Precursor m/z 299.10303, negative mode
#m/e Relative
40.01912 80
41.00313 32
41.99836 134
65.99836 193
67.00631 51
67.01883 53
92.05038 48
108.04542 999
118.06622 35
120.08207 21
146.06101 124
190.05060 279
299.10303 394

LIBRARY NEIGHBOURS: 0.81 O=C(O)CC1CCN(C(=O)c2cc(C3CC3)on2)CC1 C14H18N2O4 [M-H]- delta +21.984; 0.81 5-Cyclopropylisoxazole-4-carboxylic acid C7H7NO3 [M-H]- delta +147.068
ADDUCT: [M-H]-
CANDIDATE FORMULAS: C13H20ClF3O2 (-0.3 ppm), C11H25ClN2OS2 (+2.1 ppm), C16H16N2O4 (-2.3 ppm), C10H25N2O2PS2 (+2.7 ppm), C9H16N8O2S (-4.6 ppm); 21 CHNOPSFCl formulas within 5 ppm
FORMULA: C16H16N2O4
FRAGMENTS: 190.05060 C10H8NO3-, 146.06101 C9H8NO-, 108.04542 C6H6NO-, 65.99836 C3NO-, 41.99836 CNO-
SMILES: O=C(O)CCc1ccc(NC(=O)c2cc(C3CC3)on2)cc1
INSTRUMENT: Orbitrap ID-X, MSn scans merged into one pseudo-MS2
COLLISION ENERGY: merged NCE 20/30/40/60
